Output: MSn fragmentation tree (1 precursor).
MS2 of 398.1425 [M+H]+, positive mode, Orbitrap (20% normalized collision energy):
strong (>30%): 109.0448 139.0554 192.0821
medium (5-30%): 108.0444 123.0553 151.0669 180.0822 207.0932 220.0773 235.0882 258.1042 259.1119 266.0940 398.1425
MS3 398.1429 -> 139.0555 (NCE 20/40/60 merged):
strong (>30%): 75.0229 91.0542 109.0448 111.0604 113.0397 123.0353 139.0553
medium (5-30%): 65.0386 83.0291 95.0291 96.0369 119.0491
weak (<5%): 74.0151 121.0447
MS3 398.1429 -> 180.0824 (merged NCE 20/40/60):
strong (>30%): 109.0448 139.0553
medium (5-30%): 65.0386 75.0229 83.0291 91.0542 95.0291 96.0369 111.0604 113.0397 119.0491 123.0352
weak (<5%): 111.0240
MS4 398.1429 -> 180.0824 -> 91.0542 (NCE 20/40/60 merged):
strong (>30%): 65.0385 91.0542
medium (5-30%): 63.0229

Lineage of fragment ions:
C20H18F2N5O2+ -(C12H10FN5O)-> C8H8FO+
Q: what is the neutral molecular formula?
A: C20H17F2N5O2
Q: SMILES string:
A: Cc1c(-c2nc(Cc3cccc(F)c3)no2)nnn1CCOc1ccc(F)cc1
